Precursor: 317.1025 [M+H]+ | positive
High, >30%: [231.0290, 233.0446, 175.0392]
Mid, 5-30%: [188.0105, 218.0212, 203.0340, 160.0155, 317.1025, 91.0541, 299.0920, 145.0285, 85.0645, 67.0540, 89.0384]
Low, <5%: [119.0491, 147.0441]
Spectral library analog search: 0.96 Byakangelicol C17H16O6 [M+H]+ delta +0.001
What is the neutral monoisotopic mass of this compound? 316.0947
Formulas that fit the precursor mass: C8H18FN4O6P (+1.3 ppm), C17H16O6 (+1.7 ppm), C10H14ClFN8O (-3.4 ppm), C15H21FO2S2 (-4.7 ppm); 30 CHNOPSFCl formulas within 5 ppm
MolecularFormula: C17H16O6
Metabolite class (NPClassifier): Shikimates and Phenylpropanoids > Coumarins
Identity: Apaensin
Can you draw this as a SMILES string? C=C(C)C(O)COc1c2ccoc2c(OC)c2oc(=O)ccc12
It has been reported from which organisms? Angelica dahurica
Instrument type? Orbitrap ID-X
Which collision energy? stepped or merged NCE 15/20/60
